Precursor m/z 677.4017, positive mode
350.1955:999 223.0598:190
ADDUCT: [2M+Na]+
NEUTRAL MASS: 327.2059
FORMULA: C18H25N5O
FRAGMENTS: 350.1955 C18H25N5NaO+, 223.0598 C10H8N4NaO+
RDBE: 9
SMILES: CC(C)CC1CCN(C(=O)Nc2ccnn2Cc2ccccn2)C1
INSTRUMENT: Bruker timsTOF Pro 2
COLLISION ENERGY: stepped 20/40/60 eV
CCS: 270.4
